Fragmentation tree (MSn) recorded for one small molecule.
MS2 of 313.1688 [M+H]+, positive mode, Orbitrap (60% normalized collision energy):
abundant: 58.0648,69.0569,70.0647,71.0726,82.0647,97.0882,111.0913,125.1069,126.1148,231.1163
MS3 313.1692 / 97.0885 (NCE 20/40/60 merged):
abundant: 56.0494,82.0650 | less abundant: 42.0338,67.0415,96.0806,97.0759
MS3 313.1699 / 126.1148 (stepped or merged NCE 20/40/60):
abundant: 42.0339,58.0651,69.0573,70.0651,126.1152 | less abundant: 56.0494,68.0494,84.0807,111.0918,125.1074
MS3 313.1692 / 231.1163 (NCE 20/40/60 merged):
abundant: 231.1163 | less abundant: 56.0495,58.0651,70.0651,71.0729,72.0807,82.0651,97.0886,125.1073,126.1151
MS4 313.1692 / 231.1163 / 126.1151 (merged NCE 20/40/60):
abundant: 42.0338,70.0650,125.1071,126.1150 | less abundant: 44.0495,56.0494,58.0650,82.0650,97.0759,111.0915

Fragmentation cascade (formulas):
C14H25N4O2S+, minus C8H14N3O2S gives C6H11N+
C14H25N4O2S+, minus C7H11N2O2S gives C7H14N2+
C14H25N4O2S+, minus C4H6N2 gives C10H19N2O2S+, minus C3H5O2S gives C7H14N2+
Provide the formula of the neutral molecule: C14H24N4O2S
Molecular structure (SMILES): Cc1cnn(CCN2CCCN(S(=O)(=O)C3CC3)CC2)c1
Q: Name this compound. 1-(cyclopropanesulfonyl)-4-[2-(4-methyl-1H-pyrazol-1-yl)ethyl]-1,4-diazepane
